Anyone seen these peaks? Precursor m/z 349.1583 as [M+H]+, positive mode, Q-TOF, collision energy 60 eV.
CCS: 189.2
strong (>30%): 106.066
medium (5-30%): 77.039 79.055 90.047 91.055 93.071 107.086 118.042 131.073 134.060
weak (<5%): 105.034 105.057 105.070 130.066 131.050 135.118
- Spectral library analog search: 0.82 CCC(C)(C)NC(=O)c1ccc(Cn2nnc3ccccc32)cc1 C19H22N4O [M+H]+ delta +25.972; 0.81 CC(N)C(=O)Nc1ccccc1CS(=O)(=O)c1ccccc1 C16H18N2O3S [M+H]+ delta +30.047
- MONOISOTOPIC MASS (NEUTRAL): 348.1508
- Give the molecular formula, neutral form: C18H24N2O3S
- Peak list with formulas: 106.066 C7H8N+; 91.055 C7H7+; 77.039 C6H5+
- Canonical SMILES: CC1(C)C2CCC13CS(=O)(=O)N(Cc1ccc(C(N)=O)cc1)C3C2
